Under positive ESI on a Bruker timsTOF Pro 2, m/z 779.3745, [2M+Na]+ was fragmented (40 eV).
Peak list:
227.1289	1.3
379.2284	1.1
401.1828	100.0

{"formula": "C23H26N2O3", "fragments": "401.1828 C23H26N2NaO3+"}
